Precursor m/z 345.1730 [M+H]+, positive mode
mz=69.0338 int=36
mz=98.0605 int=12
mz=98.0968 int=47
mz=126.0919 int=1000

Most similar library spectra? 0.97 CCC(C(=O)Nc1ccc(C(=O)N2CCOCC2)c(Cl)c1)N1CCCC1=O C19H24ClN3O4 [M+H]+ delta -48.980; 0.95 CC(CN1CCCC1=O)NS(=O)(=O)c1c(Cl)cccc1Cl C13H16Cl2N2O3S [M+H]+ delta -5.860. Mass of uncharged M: 344.1649. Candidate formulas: C18H21FN4O2 (+2.5 ppm), C13H21F5N4O (+6.3 ppm), C16H31Cl2FO2 (-8.1 ppm); 54 CHNOPSFCl formulas within 10 ppm. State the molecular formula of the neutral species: C18H21FN4O2. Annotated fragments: 126.0919 C7H12NO+, 98.0968 C6H12N+, 69.0338 C4H5O+. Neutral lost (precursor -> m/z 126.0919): C11H10FN3O. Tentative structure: CCC(C(=O)Nc1ccc(-n2cc(C)cn2)c(F)c1)N1CCCC1=O. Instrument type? Bruker timsTOF Pro 2. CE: 40 eV. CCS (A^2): 189.3.
